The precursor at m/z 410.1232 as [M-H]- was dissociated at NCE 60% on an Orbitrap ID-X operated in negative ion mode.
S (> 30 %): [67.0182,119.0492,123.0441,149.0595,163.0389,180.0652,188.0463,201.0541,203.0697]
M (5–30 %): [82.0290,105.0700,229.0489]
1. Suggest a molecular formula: C22H21NO7
2. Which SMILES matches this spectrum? Cc1cc(O)c2c(C)c(CC(=O)NC(Cc3ccc(O)cc3)C(=O)O)c(=O)oc2c1
3. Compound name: EiM07-29502
